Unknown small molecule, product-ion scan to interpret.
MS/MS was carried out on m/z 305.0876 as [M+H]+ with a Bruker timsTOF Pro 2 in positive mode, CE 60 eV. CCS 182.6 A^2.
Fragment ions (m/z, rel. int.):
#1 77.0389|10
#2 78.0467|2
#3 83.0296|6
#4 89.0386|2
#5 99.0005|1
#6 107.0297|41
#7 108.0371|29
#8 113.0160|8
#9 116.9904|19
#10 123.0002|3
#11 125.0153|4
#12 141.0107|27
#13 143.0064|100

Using [M+H]+, the arithmetic 305.0876 - 1.0073 gives 304.0803 Da for M.
Mass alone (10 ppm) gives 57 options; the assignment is C13H15ClF2N2O2, error +4.3 ppm, RDBE 6.
Product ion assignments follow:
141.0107 C7H6ClO+, loss of C6H10F2N2O
125.0153 C7H6Cl+, loss of C6H10F2N2O2; chlorobenzyl
77.0389 C6H5+, loss of C7H11ClF2N2O2; phenyl
All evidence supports C13H15ClF2N2O2 with the connectivity O=C1CCC(NCc2cc(Cl)ccc2OC(F)F)CN1.
